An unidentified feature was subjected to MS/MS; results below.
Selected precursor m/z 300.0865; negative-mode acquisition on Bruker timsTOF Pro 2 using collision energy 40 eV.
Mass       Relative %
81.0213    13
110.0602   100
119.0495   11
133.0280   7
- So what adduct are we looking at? [M-H]-
- Neutral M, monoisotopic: 301.0950
- Any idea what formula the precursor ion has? C16H14NO5-
- Major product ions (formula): 133.0280 C8H5O2-, 119.0495 C8H7O-, 110.0602 C6H8NO-
- What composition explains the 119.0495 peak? C8H7O-
- From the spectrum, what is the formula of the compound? C16H15NO5
- Determine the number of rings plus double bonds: 10
- Molecular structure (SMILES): Cc1oc(CNC(=O)C2COc3ccccc32)cc1C(=O)O
